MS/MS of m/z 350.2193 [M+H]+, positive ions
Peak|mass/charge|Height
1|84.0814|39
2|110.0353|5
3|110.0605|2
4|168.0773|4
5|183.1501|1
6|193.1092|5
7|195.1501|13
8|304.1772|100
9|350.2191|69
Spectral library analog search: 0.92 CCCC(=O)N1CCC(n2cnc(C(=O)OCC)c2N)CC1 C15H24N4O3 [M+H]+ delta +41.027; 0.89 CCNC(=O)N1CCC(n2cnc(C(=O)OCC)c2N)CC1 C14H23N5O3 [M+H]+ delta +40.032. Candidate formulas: C17H27N5O3 (+1.8 ppm), C12H27F4N5O2 (+5.5 ppm), C17H30ClF2N3 (+6.8 ppm), C14H28F5N3O (-9.2 ppm); 19 CHNOPSFCl formulas within 10 ppm. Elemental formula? C17H27N5O3. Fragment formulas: 304.1772 C15H22N5O2+, 195.1501 C11H19N2O+, 84.0814 C5H10N+. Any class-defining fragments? 84.0814 = tetrahydropyridinium (piperidine type). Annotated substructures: ester; urea; piperidine; imidazole. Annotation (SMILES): C1CCC(NC(=O)N2CCC(n3cnc(C(=O)OCC)c3N)CC2)C1. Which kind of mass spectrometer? Bruker timsTOF Pro 2. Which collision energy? stepped 20/40/60 eV. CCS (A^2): 190.6.
